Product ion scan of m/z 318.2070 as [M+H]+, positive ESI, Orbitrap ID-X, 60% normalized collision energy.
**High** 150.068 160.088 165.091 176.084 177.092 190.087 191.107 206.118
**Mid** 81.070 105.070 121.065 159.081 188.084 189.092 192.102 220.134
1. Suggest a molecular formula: C19H27NO3
2. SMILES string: COc1cc2c(cc1OC)C1CC(=O)C(CC(C)C)CN1CC2
